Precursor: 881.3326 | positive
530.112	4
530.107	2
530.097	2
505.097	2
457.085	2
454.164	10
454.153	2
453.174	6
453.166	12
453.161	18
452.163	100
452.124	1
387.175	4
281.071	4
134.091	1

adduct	[2M+Na]+
formula	C22H27N3O4S
smiles	c1cc(S(=O)(=O)N(C)C)cc(C(=O)N2CCCc3ccccc32)c1N1CCOCC1
instrument	Bruker timsTOF Pro 2
collision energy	40 eV
ccs	275.2
